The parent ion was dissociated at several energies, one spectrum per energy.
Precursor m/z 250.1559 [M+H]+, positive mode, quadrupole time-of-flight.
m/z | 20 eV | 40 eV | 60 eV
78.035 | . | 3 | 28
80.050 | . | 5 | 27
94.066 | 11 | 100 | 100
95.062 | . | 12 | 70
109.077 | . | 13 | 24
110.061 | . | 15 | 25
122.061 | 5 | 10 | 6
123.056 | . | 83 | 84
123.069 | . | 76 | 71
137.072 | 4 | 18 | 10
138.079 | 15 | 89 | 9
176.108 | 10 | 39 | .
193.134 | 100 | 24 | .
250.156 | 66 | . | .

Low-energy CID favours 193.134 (C11H17N2O+), whereas high-energy CID favours 94.066 (C6H8N+).
Formula: C13H19N3O2
Smiles: C1(=O)NCC(C)(C)C1NCc1ccn(C)c(=O)c1
